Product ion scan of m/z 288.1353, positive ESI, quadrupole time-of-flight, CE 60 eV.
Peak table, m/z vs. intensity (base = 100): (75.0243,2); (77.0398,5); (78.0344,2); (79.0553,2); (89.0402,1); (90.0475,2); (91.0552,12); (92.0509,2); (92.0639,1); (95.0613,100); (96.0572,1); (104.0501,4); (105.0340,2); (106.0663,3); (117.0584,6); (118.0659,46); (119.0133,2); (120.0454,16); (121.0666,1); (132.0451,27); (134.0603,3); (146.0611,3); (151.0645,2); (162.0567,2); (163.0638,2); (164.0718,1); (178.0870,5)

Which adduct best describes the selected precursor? [M+H]+
Determine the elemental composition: C15H17N3O3
Candidate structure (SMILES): COC(=O)c1ccc(N(C)C(=O)Cn2cc(C)cn2)cc1
